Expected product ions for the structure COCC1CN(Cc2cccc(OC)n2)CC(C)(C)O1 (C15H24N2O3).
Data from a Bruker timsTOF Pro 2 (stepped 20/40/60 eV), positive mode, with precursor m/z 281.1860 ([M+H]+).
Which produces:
(77.0394, 3); (79.0477, 4); (84.0817, 17); (92.0504, 2); (94.0659, 3); (107.0374, 3); (122.0609, 27); (151.0874, 16); (159.1260, 5); (162.0809, 3); (177.1032, 14); (209.1294, 21); (281.1867, 100)
